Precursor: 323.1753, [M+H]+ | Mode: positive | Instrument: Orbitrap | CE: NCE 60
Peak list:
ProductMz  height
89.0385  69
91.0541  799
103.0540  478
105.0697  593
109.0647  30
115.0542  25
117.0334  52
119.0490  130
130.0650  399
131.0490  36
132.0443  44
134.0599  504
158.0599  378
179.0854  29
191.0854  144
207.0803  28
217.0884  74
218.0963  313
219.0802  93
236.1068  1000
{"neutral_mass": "322.1681", "precursor_ion": "C20H23N2O2+", "fragments": "236.1068 C16H14NO+, 134.0599 C8H8NO+, 105.0697 C8H9+, 103.0540 C8H7+, 91.0541 C7H7+", "diagnostic_ions": "91.0541 = benzyl/tropylium", "formula": "C20H22N2O2", "rdbe": "11", "class": "Organic acids and derivatives > Carboxylic acids and derivatives > Amino acids, peptides, and analogues", "groups": "amide, lactam, benzene ring", "smiles": "CC(C)NC(=O)C(Cc1ccccc1)N1Cc2ccccc2C1=O"}
